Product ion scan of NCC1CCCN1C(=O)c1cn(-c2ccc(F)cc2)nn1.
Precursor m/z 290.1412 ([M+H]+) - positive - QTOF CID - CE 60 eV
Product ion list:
74.016 3
75.024 8
83.030 6
84.081 8 C5H10N+
95.030 34 C6H4F+
107.030 71
108.024 3
109.045 16 C7H6F+
111.048 4
111.092 3 C6H11N2+
122.041 5
124.056 7
134.041 100
146.041 4
148.057 9
162.036 37
164.051 5
